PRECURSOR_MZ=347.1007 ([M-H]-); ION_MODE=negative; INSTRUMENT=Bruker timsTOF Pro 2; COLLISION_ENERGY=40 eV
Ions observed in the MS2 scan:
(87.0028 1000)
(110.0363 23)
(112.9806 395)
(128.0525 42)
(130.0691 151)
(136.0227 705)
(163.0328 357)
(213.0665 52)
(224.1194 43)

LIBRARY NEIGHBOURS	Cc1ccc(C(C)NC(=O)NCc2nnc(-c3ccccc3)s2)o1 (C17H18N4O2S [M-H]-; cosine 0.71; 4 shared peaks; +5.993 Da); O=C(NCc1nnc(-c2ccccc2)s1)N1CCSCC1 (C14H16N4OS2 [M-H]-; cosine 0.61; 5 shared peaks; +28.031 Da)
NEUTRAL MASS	348.1079
FORMULA	C16H20N4OS2
FRAGMENTS	163.0328 C8H7N2S-; 130.0691 C6H12NS-; 128.0525 C6H10NS-; 87.0028 C2H3N2S-
NAME	3-[(2-methylthiolan-2-yl)methyl]-1-[(5-phenyl-1,3,4-thiadiazol-2-yl)methyl]urea
SMILES	c1ccccc1-c1nnc(CNC(=O)NCC2(C)CCCS2)s1
